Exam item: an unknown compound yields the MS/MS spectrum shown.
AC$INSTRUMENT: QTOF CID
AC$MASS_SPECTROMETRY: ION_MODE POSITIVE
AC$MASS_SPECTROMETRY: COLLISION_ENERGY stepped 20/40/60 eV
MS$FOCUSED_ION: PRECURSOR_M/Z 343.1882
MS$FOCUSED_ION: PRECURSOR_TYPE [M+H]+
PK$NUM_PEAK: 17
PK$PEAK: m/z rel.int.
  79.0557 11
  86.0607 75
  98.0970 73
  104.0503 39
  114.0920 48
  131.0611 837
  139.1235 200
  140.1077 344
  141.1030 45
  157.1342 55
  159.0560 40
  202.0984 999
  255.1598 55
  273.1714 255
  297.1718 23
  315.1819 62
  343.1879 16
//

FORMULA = C17H22N6O2
SMILES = CC(=O)N1CCN(C(=O)Cc2ccc(-n3cnnn3)cc2)C(C)(C)C1
